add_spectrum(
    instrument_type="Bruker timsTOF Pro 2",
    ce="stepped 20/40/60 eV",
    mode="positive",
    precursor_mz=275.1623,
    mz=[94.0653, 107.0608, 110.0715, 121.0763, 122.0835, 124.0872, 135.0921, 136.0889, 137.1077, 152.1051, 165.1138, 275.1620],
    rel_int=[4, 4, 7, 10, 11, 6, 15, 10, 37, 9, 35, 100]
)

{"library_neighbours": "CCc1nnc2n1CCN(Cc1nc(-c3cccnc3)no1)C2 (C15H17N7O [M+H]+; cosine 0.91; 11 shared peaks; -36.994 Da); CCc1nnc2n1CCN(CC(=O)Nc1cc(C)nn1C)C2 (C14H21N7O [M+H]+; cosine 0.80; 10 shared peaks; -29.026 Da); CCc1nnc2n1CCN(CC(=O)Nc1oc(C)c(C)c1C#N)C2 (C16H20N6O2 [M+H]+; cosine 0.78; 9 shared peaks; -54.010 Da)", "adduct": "[M+H]+", "formula": "C13H18N6O", "smiles": "CCc1nnc2n1CCN(Cc1noc(C3CC3)n1)C2", "name": "5-cyclopropyl-3-({3-ethyl-5H,6H,7H,8H-[1,2,4]triazolo[4,3-a]pyrazin-7-yl}methyl)-1,2,4-oxadiazole"}
